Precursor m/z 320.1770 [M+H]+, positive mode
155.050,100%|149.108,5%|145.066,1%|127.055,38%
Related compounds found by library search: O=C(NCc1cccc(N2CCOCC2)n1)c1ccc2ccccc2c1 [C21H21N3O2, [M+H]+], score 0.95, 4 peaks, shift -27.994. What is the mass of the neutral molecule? 319.1685. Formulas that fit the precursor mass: C18H26NO2P (-1.2 ppm), C14H26ClF4N (+2.3 ppm), C20H21N3O (+4.0 ppm), C10H19F2N9O (+5.2 ppm), C11H24F3N3O4 (-6.8 ppm); 21 CHNOPSFCl formulas within 10 ppm. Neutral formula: C20H21N3O. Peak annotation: 155.050 C11H7O+; 149.108 C9H13N2+; 127.055 C10H7+. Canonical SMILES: [nH]1nc(C)c(C2CCCN2C(=O)c2cccc3ccccc23)c1C. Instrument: Bruker timsTOF Pro 2. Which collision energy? 40 eV.
